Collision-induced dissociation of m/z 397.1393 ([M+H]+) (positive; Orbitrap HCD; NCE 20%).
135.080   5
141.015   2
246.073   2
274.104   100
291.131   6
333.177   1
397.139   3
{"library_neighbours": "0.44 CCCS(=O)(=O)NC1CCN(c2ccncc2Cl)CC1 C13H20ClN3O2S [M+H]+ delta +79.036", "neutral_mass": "396.1319", "formula": "C19H22F2N2O3S", "fragments": "291.131 C16H17F2N2O+; 274.104 C16H14F2NO+", "class": "Benzene and substituted derivatives / Anilides", "smiles": "CC(CNS(=O)(=O)C(C)C)c1ccc(NC(=O)c2cc(F)cc(F)c2)cc1"}
